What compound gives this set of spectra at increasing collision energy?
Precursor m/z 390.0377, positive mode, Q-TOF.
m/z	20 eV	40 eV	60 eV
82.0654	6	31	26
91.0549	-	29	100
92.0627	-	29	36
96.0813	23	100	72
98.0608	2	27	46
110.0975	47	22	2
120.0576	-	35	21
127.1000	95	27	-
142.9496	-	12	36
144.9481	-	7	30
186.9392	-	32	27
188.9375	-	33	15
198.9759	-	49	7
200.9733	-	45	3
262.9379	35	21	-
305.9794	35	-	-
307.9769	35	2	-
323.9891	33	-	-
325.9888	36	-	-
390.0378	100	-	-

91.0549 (C7H7+) becomes the base peak at high energy, while 390.0378 (C15H21BrNO4S+) holds that role at low energy.
Adduct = [M+H]+
Formula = C15H20BrNO4S
Smiles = CCOc1ccc(S(=O)(=O)N2CCOC3(CCC3)C2)cc1Br
